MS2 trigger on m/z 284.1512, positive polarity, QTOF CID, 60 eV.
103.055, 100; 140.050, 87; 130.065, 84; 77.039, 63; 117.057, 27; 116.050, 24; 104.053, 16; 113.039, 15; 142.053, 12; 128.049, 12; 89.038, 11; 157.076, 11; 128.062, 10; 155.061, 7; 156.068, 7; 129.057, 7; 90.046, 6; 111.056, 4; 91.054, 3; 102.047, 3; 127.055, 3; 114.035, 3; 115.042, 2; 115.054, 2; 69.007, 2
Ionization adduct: [M+H]+. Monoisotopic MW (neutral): 283.1433. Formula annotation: C15H17N5O. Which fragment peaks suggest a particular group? 77.039 = phenyl. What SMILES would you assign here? c1ccccc1-c1n[nH]cc1CNc1nnc(C(C)C)o1.
